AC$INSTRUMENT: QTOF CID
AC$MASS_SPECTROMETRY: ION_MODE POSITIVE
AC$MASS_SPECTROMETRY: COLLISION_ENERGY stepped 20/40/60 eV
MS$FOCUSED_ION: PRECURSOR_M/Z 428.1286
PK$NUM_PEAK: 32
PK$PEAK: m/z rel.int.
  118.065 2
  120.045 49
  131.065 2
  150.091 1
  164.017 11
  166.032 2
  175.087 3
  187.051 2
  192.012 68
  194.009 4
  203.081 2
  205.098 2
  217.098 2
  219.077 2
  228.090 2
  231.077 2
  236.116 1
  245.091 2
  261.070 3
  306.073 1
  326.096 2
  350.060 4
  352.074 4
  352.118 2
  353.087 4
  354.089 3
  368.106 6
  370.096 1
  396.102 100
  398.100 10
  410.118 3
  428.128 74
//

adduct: [M+H]+
candidate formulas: C16H24F2NO8P (+1.3 ppm), C21H21N3O5S (+2.6 ppm), C15H24Cl2FN5O4 (+5.6 ppm), C18H29Cl2FNO3P (-7.7 ppm); 217 CHNOPSFCl formulas within 10 ppm
formula: C21H21N3O5S
precursor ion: C21H22N3O5S+
fragments: 396.102 C20H18N3O4S+; 192.012 C9H6NO2S+; 120.045 C7H6NO+
smiles: COC(=O)c1cc(N2CCOCC2)ccc1NC(=O)c1csc(-c2ccc(C)o2)n1
